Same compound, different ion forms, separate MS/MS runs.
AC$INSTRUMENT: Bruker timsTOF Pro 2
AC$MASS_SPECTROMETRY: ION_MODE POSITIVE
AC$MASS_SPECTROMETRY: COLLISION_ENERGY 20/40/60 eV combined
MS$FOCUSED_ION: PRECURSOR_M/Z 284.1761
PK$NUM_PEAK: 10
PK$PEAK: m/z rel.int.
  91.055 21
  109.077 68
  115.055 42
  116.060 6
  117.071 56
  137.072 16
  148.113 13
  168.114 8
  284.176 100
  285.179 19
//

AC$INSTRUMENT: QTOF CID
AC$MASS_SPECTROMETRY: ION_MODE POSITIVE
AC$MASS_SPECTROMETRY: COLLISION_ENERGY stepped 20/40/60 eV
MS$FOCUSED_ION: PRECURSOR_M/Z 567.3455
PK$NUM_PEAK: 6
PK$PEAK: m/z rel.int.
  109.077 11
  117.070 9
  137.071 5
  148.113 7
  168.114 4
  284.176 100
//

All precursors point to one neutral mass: 283.1688 from 284.1761 as [M+H]+, 283.1691 from 567.3455 as [2M+H]+.
{"formula": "C17H21N3O", "fragments": "from the [M+H]+ precursor, 137.072 C7H9N2O+; 117.071 C9H9+; 115.055 C9H7+; 109.077 C6H9N2+; 91.055 C7H7+", "smiles": "Cc1n[nH]c(C)c1CC(=O)N(C)C1Cc2ccccc2C1"}
